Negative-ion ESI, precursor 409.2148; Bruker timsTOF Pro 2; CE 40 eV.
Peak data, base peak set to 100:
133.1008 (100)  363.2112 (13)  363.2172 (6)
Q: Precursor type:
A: [M+HCOO]-
Q: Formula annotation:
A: C23H28N2O2
Q: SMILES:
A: CCCC(C(=O)NC1CCN(C(=O)c2ccccc2)CC1)c1ccccc1
Q: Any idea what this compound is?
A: N-(1-benzoylpiperidin-4-yl)-2-phenylpentanamide
